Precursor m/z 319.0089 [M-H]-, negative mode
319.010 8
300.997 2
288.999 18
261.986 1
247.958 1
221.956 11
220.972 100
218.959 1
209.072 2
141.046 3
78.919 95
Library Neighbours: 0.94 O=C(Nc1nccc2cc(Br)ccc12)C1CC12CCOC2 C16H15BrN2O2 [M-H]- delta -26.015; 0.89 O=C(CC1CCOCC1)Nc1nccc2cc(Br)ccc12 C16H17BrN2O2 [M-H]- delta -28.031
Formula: C14H13BrN2O2
Neutral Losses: CH2O (formaldehyde) to 288.999
Smiles: O=C(Nc1nccc2cc(Br)ccc12)C1CCOC1
Instrument: Bruker timsTOF Pro 2
Collision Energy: 40 eV
Ccs: 165.3
